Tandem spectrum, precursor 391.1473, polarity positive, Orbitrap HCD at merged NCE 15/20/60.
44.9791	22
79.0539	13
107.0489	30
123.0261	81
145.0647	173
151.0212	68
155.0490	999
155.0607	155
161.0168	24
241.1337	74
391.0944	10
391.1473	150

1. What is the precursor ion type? [M+H]+
2. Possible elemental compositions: C23H22N2O2S (-0.4 ppm), C13H31N2O5PS2 (-3.0 ppm), C11H25F2N6O3PS (-3.7 ppm); 67 CHNOPSFCl formulas within 5 ppm
3. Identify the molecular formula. C23H22N2O2S
4. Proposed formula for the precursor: C23H23N2O2S+
5. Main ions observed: 241.1337 C15H17N2O+, 155.0490 C11H7O+, 151.0212 C8H7OS+, 123.0261 C7H7S+
6. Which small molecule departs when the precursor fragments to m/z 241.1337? C8H6OS
7. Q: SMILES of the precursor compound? c12ccccc1cccc2C(=O)N1CCN(C(=O)C2CC2c2cccs2)CC1
